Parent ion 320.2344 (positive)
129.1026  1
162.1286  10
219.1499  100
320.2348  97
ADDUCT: [M+H]+
NEUTRAL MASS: 319.2260
CANDIDATE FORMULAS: C11H29N9S (+1.4 ppm), C18H29N3O2 (+3.6 ppm), C15H33N3O2S (-7.0 ppm), C13H27F2N7 (-7.8 ppm), C11H26FN9O (+8.4 ppm); 10 CHNOPSFCl formulas within 10 ppm
FORMULA: C18H29N3O2
FRAGMENTS: 219.1499 C13H19N2O+; 162.1286 C11H16N+
SMILES: CCN(CC)C(=O)C(c1ccccc1)N1CCN(CCO)CC1
INSTRUMENT: Bruker timsTOF Pro 2
COLLISION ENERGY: 20 eV
